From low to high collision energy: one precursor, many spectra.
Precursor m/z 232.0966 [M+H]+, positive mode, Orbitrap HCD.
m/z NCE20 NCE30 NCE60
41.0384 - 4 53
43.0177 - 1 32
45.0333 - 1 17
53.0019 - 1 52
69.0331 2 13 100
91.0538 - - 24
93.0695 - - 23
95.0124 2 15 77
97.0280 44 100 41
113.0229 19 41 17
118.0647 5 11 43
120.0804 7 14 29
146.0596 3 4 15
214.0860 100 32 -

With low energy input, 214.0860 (C13H12NO2+) is the prominent product ion; with high energy input, 69.0331 (C4H5O+) is.
Question: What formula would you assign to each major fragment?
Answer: 214.0860 C13H12NO2+, 146.0596 C9H8NO+, 120.0804 C8H10N+, 118.0647 C8H8N+, 113.0229 C5H5O3+, 97.0280 C5H5O2+, 95.0124 C5H3O2+, 93.0695 C7H9+
Question: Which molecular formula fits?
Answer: C13H13NO3
Question: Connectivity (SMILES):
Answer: O=C(O)C1(C(=O)N2Cc3ccccc3C2)CC1
Question: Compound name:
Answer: 1-(isoindoline-2-carbonyl)cyclopropanecarboxylic acid
